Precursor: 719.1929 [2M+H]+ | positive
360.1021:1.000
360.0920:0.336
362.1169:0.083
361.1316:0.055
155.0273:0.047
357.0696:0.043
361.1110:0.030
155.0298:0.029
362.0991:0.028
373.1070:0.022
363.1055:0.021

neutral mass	359.0915
formula	C15H16F3N3O2S
precursor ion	C30H33F6N6O4S2+
fragments	155.0273 C6H7N2OS+
rdbe	8
smiles	Cc1ncc(CNC(=O)NC(C)c2ccc(OC(F)(F)F)cc2)s1
instrument	Bruker timsTOF Pro 2
collision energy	40 eV
